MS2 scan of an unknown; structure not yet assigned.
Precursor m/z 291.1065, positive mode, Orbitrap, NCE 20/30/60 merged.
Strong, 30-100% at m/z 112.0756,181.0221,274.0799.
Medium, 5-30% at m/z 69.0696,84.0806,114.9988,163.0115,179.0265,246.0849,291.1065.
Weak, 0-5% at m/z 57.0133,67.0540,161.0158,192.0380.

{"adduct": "[M+H]+", "precursor_ion": "C11H14F3N4O2+", "formula": "C11H13F3N4O2", "groups": "amide; piperidine; pyrazole; trifluoromethyl", "smiles": "NC(=O)C1CCCN(C(=O)c2cc(C(F)(F)F)[nH]n2)C1"}
